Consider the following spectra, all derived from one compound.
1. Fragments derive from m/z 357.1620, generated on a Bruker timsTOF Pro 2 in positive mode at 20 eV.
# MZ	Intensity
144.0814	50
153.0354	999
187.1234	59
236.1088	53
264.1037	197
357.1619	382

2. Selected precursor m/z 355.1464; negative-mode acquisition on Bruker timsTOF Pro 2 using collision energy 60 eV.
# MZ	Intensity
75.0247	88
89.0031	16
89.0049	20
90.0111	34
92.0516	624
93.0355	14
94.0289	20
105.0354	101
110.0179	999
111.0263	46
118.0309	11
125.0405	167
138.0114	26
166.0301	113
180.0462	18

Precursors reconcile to 356.1547 from 357.1620 as [M+H]+, 356.1537 from 355.1464 as [M-H]-.
What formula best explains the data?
C20H21FN2O3
Exercise: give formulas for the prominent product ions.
from the [M-H]- precursor, 125.0405 C7H6FO-; 111.0263 C6H4FO-; 110.0179 C6H3FO-; 90.0111 C6H2O-
Which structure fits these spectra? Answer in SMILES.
COc1ccc(C(=O)N2CCCC(C(=O)Nc3ccccc3)C2)cc1F
Name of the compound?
1-(3-fluoro-4-methoxybenzoyl)-N-phenylpiperidine-3-carboxamide
